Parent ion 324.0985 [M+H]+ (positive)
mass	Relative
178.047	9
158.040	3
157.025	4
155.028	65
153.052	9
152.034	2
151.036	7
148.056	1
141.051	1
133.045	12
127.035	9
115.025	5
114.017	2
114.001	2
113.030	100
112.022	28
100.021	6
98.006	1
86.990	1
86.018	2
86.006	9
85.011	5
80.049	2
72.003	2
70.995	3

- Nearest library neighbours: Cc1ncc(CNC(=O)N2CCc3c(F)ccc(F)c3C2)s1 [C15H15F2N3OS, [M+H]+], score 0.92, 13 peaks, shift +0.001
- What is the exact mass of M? 323.0904
- Formula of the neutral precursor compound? C15H15F2N3OS
- Rings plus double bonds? 9
- SMILES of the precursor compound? c1nc(C)c(CNC(=O)N2CCc3c(F)cc(F)cc3C2)s1
- Which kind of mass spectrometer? Bruker timsTOF Pro 2
- CE: 60 eV
- Collision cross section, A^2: 177.0
